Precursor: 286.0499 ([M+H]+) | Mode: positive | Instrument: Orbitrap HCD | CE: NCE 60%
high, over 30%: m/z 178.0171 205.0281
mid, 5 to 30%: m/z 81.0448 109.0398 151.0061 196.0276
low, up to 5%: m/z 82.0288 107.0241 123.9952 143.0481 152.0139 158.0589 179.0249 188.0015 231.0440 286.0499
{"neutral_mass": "285.0417", "candidate_formulas": "C18H7NO3 (+0.1 ppm), C6H7F4N7S (+2.3 ppm), C13H8ClN5O (+3.1 ppm), C12H13Cl2N3O (-3.3 ppm), C13H7F4NO2 (+4.7 ppm); 26 CHNOPSFCl formulas within 5 ppm", "formula": "C13H8ClN5O", "fragments": "205.0281 C9H6ClN4+", "class": "Organoheterocyclic compounds > Diazanaphthalenes > Benzodiazines", "smiles": "Nc1nc2ccc(Cl)cc2c2nc(-c3ccco3)nn12"}
